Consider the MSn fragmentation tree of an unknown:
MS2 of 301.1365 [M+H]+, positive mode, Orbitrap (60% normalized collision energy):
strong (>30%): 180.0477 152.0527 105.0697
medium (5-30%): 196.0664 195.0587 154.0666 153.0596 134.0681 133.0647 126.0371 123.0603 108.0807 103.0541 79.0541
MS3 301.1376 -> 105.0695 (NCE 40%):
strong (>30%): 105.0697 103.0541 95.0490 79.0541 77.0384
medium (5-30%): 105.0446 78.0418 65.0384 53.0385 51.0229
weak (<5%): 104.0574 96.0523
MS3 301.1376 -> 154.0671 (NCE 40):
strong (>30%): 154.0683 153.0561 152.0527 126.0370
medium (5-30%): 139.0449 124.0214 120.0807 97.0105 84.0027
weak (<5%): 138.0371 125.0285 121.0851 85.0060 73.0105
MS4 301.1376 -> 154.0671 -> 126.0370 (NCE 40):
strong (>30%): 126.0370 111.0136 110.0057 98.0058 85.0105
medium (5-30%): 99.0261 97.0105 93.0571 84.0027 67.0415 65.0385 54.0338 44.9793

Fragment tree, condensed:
C17H21N2OS+ -(C9H12N2OS)-> C8H9+
Question: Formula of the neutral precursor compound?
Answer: C17H20N2OS
Question: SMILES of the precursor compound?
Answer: Cc1ccc(CNC(=O)c2cc3c(s2)N(C)CCC3)cc1
Question: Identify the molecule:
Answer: 7-METHYL-N-[(4-METHYLPHENYL)METHYL]-4H,5H,6H,7H-THIENO[2,3-B]PYRIDINE-2-CARBOXAMIDE
